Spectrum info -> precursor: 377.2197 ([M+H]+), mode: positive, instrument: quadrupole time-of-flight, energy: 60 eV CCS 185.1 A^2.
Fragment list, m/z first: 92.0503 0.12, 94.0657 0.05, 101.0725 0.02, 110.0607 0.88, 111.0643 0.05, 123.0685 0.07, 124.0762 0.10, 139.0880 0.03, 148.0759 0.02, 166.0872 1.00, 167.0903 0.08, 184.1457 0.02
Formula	C19H28N4O4
Smiles	Cc1ccn(CC(C)(O)C(=O)N2CCC(N3CCCNC3=O)CC2)c(=O)c1
